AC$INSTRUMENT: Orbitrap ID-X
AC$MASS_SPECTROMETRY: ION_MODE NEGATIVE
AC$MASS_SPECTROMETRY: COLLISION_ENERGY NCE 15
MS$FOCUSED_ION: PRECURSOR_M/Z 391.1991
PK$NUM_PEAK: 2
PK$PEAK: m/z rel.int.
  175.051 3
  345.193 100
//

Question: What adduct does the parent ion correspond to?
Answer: [M+HCOO]-
Question: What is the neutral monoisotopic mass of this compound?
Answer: 346.2005
Question: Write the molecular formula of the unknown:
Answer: C18H26N4O3
Question: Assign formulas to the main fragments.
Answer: 345.193 C18H25N4O3-; 175.051 C9H7N2O2-
Question: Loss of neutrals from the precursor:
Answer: CH2O2 (formic acid from the adduct) to 345.193
Question: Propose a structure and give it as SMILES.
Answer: CC(=O)Nc1cccc(NC(=O)N2CCCN(C(=O)C(C)C)CC2)c1
